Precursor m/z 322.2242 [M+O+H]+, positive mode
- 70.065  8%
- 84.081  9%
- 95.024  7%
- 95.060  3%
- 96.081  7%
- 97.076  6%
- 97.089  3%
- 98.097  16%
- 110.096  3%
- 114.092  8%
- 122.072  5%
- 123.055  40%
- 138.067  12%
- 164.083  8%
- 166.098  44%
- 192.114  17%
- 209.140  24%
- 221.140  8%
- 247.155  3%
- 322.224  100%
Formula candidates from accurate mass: C16H27N5O (+1.5 ppm), C16H35NS2 (+3.0 ppm), C14H32N3O2P (-3.9 ppm), C15H32ClN3O (-4.5 ppm); 7 CHNOPSFCl formulas within 10 ppm. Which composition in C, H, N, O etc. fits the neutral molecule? C16H27N5O. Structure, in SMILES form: C1CN(C(=O)c2nccn2CC)CCN1C1CCCN(C)C1. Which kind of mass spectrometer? Bruker timsTOF Pro 2. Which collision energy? stepped 20/40/60 eV. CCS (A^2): 180.6.
